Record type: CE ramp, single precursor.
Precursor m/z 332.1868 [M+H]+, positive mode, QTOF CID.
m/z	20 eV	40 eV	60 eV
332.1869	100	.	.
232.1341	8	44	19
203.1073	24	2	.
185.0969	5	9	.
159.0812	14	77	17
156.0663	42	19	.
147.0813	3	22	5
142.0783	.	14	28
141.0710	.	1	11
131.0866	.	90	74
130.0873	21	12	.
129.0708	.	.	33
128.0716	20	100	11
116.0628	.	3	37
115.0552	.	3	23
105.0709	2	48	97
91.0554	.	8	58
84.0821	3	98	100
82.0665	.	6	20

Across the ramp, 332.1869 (C19H26NO4+) is the base peak at the low end and 84.0821 (C5H10N+) at the high end.
Formula	C19H25NO4
Smiles	Cc1ccc(C2OCCCC2C(=O)N2CCC(C)(C(=O)O)C2)cc1
